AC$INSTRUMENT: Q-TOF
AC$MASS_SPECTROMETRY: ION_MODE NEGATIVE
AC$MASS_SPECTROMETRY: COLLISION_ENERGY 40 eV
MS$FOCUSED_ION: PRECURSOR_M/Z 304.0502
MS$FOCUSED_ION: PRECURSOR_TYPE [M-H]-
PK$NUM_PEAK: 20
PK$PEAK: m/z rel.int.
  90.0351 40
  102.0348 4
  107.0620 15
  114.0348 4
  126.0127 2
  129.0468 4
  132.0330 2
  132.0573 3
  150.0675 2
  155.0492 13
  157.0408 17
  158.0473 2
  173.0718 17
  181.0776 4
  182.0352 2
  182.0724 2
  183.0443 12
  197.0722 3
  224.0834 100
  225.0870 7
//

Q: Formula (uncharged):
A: C14H12ClN3O3
Q: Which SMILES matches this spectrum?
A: O=C(O)c1cc(Cl)cc(NC(=O)c2cc(C3CC3)[nH]n2)c1
